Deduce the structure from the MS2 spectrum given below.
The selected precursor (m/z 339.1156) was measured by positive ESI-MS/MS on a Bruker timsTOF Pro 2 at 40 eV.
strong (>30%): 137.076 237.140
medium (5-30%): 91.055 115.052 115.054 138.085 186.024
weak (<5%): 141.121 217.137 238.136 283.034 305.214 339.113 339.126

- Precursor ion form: [M+Na]+
- Note: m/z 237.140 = C13H18FN2O+
- Chemical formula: C14H21FN2O3S
- Compute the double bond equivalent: 5
- Anyone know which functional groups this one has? sulfone; urea; benzene ring; aryl fluoride
- Which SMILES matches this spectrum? Cc1cc(F)ccc1CCNC(=O)NC(C)CS(C)(=O)=O
- Proposed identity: 1-[2-(4-fluoro-2-methylphenyl)ethyl]-3-(1-methanesulfonylpropan-2-yl)urea
